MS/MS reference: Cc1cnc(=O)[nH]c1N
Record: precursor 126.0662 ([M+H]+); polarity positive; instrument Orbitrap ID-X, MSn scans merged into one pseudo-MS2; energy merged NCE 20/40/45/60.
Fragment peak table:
MZ  Relative  Ion
54.0339  358
56.0494  128
81.0447  217  C4H5N2+
82.0288  113
83.0603  138  C4H7N2+
108.0557  81  C5H6N3+
109.0397  428  C5H5N2O+
126.0662  999  C5H8N3O+
